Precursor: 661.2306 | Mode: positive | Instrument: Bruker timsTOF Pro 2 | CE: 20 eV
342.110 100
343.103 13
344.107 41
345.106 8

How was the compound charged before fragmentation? [2M+Na]+
Assigned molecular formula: C15H18ClN5O
